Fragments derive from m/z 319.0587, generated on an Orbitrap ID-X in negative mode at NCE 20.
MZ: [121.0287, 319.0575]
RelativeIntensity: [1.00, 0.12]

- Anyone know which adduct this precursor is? [M+Cl]-
- Identify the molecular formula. C13H16O7
- To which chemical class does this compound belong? Organic oxygen compounds > Organooxygen compounds
- Notes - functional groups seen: aldehyde; alcohol; glycoside; benzene ring
- Which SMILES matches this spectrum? O=Cc1ccccc1OC1OC(CO)C(O)C(O)C1O
- What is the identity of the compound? Helicin
- It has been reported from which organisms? Crepis foetida
